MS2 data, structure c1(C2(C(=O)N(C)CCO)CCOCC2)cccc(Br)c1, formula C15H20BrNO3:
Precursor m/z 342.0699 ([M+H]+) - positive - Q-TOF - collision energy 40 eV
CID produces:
Strong | 130.079 [C10H10+] / 168.966 [C7H6Br+] / 142.079 [C11H10+] / 182.981 [C8H8Br+] / 208.997 [C10H10Br+]
Medium | 116.063 / 129.071 [C10H9+] / 239.007 [C11H12BrO+] / 194.981 [C9H8Br+] / 180.965 [C8H6Br+] / 132.094 [C10H12+] / 104.063 / 145.066 / 220.997 [C11H10Br+] / 160.089 [C11H12O+] / 182.945
CCS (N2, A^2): 166.6
